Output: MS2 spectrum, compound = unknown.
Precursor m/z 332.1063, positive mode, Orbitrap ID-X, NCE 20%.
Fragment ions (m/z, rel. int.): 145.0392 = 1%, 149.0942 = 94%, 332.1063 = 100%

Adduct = [M+H]+
Formula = C16H17N3O3S
Smiles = O=S(=O)(Nc1cnc(CC2CC2)nc1)c1ccc2c(c1)COC2
